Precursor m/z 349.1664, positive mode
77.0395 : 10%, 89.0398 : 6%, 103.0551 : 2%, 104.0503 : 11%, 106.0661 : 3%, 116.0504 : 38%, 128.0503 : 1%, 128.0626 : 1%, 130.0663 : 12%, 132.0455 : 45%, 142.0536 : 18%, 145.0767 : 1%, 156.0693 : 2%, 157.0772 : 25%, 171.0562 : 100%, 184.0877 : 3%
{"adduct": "[M+H]+", "formula": "C20H20N4O2", "fragments": "171.0562 C10H7N2O+, 157.0772 C10H9N2+, 142.0536 C9H6N2+, 132.0455 C8H6NO+, 130.0663 C9H8N+, 116.0504 C8H6N+, 104.0503 C7H6N+, 77.0395 C6H5+", "smiles": "CC(=O)N(C)Cc1ccccc1NC(=O)c1ccn(-c2ccccc2)n1", "instrument": "Bruker timsTOF Pro 2", "collision_energy": "60 eV", "ccs": "186.3"}
